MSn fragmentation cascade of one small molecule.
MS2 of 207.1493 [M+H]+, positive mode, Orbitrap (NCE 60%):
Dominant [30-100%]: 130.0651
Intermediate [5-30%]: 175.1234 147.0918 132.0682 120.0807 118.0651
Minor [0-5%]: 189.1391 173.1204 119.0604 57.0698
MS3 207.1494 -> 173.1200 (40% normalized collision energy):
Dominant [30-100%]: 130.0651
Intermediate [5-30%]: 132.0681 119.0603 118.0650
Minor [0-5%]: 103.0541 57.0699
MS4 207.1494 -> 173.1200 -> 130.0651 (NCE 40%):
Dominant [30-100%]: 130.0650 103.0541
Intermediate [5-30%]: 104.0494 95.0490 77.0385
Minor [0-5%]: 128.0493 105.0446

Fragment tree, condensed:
C12H19N2O+ -(H4NO)-> C12H15N+ -(C3H7)-> C9H8N+
Neutral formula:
C12H18N2O
Likely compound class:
Benzenoids > Benzene and substituted derivatives > Toluenes
Best-matching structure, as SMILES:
CCCCc1ccc(N=CNO)c(C)c1
